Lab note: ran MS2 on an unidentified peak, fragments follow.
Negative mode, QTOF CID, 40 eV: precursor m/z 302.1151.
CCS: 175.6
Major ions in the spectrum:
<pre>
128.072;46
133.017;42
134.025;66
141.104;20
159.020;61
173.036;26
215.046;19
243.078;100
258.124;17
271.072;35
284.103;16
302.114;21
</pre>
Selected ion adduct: [M-H]-. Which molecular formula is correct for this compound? C15H17N3O4. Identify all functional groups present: amide, benzene ring, piperidine. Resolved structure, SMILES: CNC(=O)C1CCCCN1C(=O)c1ccc2oc(=O)[nH]c2c1.
